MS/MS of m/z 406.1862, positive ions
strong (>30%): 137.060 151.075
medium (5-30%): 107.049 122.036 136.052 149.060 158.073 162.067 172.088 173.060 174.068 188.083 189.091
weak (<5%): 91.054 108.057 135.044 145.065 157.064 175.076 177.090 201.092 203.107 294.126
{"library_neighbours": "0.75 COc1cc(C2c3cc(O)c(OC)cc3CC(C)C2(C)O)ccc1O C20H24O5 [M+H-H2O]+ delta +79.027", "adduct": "[M+NH4]+", "candidate_formulas": "C21H24O7 (+0.4 ppm), C15H25F4N2O3P (-3.9 ppm), C14H21FN6O6 (+4.4 ppm); 60 CHNOPSFCl formulas within 5 ppm", "formula": "C21H24O7", "diagnostic_ions": "107.049 = hydroxybenzyl", "class": "Lignans, neolignans and related compounds / Furanoid lignans", "np_class": "Shikimates and Phenylpropanoids; Lignans", "name": "Trachelogenin", "smiles": "COc1cc(CC2(O)C(=O)OCC2Cc2ccc(OC)c(OC)c2)ccc1O", "instrument": "Orbitrap ID-X", "collision_energy": "NCE 60"}
